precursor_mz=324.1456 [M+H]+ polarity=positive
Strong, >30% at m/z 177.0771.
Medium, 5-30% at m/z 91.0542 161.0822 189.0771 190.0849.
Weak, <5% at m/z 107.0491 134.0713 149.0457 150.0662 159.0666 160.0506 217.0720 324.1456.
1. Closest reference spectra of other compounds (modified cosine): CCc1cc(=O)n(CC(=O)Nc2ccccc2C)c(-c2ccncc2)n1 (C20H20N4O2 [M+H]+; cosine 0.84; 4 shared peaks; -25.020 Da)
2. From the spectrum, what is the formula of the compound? C17H17N5O2
3. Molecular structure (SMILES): c1ccccc1CNC(=O)Cn1cnc2nc3n(c2c1=O)CCC3
4. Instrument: Orbitrap ID-X
5. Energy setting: 60% (normalized)
